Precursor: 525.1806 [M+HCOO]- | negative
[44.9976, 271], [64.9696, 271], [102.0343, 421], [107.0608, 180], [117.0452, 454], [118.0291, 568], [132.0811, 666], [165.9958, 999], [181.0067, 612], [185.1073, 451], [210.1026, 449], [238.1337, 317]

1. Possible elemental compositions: C25H28N4O4S (-1.5 ppm), C24H31F2N2O2PS (+2.5 ppm), C17H29FN6O7S (+4.5 ppm); 155 CHNOPSFCl formulas within 5 ppm
2. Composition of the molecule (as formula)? C25H28N4O4S
3. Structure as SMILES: CC(NC(=O)C1CCN(S(=O)(=O)c2ccc(C#N)cc2)CC1)C(=O)N1CCCc2ccccc21
4. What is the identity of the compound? 1-(4-CYANOBENZENESULFONYL)-N-[1-OXO-1-(1,2,3,4-TETRAHYDROQUINOLIN-1-YL)PROPAN-2-YL]PIPERIDINE-4-CARBOXAMIDE
5. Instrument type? Orbitrap ID-X
6. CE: NCE 60
